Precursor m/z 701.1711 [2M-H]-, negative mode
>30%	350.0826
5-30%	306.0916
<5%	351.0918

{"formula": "C15H17N3O5S", "fragments": "306.0916 C14H16N3O3S-", "smiles": "CCn1cc(S(=O)(=O)N(C)c2ccc(C(N)=O)cc2)cc1C(=O)O", "instrument": "Bruker timsTOF Pro 2", "collision_energy": "20 eV", "ccs": "244.6"}
